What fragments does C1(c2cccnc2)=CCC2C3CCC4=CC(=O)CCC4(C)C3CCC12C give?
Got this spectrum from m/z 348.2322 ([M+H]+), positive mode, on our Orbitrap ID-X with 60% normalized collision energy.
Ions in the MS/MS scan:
<pre>
[348.2324,77%]
[333.2090,6%]
[332.2010,20%]
[212.1438,6%]
[210.1281,6%]
[186.1280,7%]
[185.1202,7%]
[184.1124,6%]
[172.1124,5%]
[171.1044,3%]
[170.0966,12%]
[159.1043,4%]
[158.0966,54%]
[157.0887,100%]
[156.0809,71%]
[148.0883,5%]
[144.0809,5%]
[143.0731,3%]
[109.0649,5%]
[97.0648,7%]
</pre>
